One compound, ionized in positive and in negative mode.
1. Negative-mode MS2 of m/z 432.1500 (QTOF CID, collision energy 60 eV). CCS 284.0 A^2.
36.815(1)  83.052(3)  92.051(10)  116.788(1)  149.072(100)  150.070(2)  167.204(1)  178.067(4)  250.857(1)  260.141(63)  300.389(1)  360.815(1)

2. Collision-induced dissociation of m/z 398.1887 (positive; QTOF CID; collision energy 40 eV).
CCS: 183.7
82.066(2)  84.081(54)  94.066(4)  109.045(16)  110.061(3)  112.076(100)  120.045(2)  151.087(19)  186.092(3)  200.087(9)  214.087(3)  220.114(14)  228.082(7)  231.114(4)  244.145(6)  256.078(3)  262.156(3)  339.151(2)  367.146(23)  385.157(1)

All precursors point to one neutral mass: 397.1806 from 432.1500 as [M+Cl]-; 397.1814 from 398.1887 as [M+H]+.
{"formula": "C22H24FN3O3", "fragments": "from the [M+Cl]- precursor, 149.072 C8H9N2O-; 92.051 C6H6N-", "smiles": "CNC(=O)c1cccc(NC(=O)C2CCCN(C(=O)Cc3ccc(F)cc3)C2)c1"}
